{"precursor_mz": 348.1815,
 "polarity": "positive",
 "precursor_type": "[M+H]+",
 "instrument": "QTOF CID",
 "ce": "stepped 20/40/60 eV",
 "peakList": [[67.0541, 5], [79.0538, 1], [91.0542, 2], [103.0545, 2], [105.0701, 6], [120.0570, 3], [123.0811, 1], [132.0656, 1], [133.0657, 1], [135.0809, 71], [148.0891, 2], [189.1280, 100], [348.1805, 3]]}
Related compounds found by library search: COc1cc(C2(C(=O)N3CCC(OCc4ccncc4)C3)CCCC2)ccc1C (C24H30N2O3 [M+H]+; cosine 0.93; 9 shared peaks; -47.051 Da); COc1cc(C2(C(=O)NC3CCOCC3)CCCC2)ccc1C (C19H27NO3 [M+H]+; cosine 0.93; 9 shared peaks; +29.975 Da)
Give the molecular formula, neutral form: C19H25NO5
Major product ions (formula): 189.1280 C13H17O+, 135.0809 C9H11O+, 105.0701 C8H9+
Precursor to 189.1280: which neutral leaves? C6H9NO4
double_bond_equivalents: 8
Best-matching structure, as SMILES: N1(C(=O)C2(c3ccc(C)c(OC)c3)CCCC2)CCOC(C(=O)O)C1
Q: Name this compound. 4-[1-(3-methoxy-4-methylphenyl)cyclopentanecarbonyl]morpholine-2-carboxylic acid
